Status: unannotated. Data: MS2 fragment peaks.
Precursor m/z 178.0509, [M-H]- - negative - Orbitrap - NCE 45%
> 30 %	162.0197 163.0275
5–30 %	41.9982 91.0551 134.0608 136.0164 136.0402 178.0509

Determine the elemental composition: C9H9NO3. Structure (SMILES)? CC1NC(=O)c2cc(O)cc(O)c21.
